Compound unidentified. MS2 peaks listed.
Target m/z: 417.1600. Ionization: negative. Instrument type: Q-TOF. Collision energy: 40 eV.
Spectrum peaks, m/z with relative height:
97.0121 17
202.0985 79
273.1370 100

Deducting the [M+HCOO]- adduct from the precursor gives 417.1600 - 44.9982 = 372.1618 Da.
Got 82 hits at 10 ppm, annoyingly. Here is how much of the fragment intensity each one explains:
C19H24N4O2S -0.5 ppm, 100%
C17H18F2N8 -1.2 ppm, 100%
C19H21F5N2 -1.9 ppm, 100%
C12H24N10S2 -2.4 ppm, 100%
C18H28O6S +3.1 ppm, 100%
C17H18F2N8 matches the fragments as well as C19H24N4O2S; still, the formula is C19H24N4O2S (-0.5 ppm, RDBE 10).
Product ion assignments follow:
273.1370 C14H17N4O2-, loss of C6H8O2S
202.0985 C11H12N3O-, loss of C9H13NO3S
97.0121 C5H5S-, loss of C15H20N4O4
Possible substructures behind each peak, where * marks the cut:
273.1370 *C(=O)NC1CCN(c2ccc(C(=O)NCC)cn2)CC1
97.0121 *c1ccc(C)s1
Identified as CCNC(=O)c1ccc(N2CCC(NC(=O)c3ccc(C)s3)CC2)nc1 (molecular formula C19H24N4O2S).
